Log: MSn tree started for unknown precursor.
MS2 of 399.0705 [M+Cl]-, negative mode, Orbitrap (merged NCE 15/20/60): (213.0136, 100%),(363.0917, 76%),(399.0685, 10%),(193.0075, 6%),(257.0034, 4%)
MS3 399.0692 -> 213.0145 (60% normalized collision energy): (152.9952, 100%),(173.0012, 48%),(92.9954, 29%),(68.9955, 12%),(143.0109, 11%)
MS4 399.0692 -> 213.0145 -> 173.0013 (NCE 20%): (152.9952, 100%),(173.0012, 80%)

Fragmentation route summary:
C16H14ClF6N2O- -(C8H11ClN2O)-> C8H3F6- -(F2H2)-> C8HF4-
1. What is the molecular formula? C16H14F6N2O
2. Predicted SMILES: O=C(NCCCn1cccc1)c1cc(C(F)(F)F)cc(C(F)(F)F)c1
